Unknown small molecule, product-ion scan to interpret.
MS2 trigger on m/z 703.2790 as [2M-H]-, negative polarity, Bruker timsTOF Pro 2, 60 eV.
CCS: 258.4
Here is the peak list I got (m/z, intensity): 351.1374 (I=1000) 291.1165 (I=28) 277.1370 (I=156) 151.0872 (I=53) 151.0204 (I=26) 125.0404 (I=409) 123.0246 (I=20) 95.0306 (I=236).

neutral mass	352.1435
precursor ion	C34H41F2N4O10-
fragments	151.0872 C8H11N2O-, 125.0404 C7H6FO-, 95.0306 C6H4F-
formula	C17H21FN2O5
rdbe	8
groups	carboxylic acid, amide, methoxy, tertiary amine, benzene ring, piperazine, aryl fluoride
smiles	COc1cccc(F)c1C(=O)N1CCN(C2(C(=O)O)CCOC2)CC1
